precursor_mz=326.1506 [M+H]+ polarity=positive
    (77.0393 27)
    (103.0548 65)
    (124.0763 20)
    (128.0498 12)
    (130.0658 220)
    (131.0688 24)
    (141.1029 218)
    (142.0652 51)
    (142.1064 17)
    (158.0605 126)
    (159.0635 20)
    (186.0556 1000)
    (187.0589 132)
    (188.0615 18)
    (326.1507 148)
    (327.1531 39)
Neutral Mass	325.1426
Formula	C18H19N3O3
Rdbe	11
Groups	amide; lactam; benzene ring; pyridine; piperidine
Smiles	Cc1cccc2c(O)c(C(=O)N3CCCC4C(=O)NCC43)cnc12
Instrument	Bruker timsTOF Pro 2
Collision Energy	stepped 20/40/60 eV
Ccs	178.2
